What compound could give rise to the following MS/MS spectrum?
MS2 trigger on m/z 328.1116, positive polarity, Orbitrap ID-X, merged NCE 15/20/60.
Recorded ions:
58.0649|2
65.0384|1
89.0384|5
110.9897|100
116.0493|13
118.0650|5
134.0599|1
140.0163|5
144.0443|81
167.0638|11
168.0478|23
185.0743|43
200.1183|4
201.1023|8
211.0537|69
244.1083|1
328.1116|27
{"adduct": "[M+H]+", "neutral_mass": "327.1041", "precursor_ion": "C17H18N3O2S+", "fragments": "211.0537 C9H11N2O2S+, 201.1023 C12H13N2O+, 185.0743 C8H13N2OS+, 168.0478 C8H10NOS+, 167.0638 C8H11N2S+, 144.0443 C9H6NO+, 116.0493 C8H6N+, 110.9897 C5H3OS+", "formula": "C17H17N3O2S", "rdbe": "11", "class": "Indolecarboxylic acids and derivatives", "groups": "amide, benzene ring, indole, thiophene", "smiles": "O=C(NCCCNC(=O)c1cccs1)c1cc2ccccc2[nH]1"}
